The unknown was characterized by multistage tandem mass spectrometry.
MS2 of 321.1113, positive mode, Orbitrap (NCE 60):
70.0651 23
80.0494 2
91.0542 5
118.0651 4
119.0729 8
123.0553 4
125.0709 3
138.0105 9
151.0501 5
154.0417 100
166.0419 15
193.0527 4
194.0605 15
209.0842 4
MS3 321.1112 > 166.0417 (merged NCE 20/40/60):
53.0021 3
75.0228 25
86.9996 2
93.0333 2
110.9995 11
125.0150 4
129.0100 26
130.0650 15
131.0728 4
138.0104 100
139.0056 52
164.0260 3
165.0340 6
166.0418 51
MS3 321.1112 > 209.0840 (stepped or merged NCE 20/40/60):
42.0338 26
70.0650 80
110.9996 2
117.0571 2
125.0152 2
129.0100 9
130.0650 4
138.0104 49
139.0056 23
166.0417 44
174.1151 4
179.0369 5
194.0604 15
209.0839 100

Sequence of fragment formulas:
C15H18ClN4O2+ -(C6H9N3O2)-> C9H9ClN+
C15H18ClN4O2+ -(C4H4N2O2)-> C11H14ClN2+
Ion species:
[M+H]+
Anyone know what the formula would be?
C15H17ClN4O2
Annotated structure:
c1(CN2CCN(c3ccc(Cl)cc3)CC2)cc(=O)[nH]c(=O)[nH]1
